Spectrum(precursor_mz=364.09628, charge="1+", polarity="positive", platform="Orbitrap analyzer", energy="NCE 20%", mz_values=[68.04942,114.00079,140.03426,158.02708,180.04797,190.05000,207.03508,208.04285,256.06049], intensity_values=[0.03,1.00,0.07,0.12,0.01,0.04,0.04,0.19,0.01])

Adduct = [M+H]+
Candidate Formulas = C16H17N3O5S (+0.3 ppm), C11H15ClF5N5O (+1.3 ppm), C9H23ClN5O4PS (-1.9 ppm), C11H24Cl2N3O4P (+2.4 ppm), C14H22NO6PS (-4.2 ppm); 58 CHNOPSFCl formulas within 5 ppm
Formula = C16H17N3O5S
Fragments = 208.04285 C10H10NO2S+, 190.05000 C10H8NO3+, 158.02708 C6H8NO2S+, 140.03426 C6H6NO3+, 114.00079 C4H4NOS+
Rdbe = 10
Class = Lactams / Beta lactams
Smiles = CC1=C(C(=O)O)N2C(=O)C(NC(=O)C(N)c3ccc(O)cc3)C2SC1
Name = cefadroxil
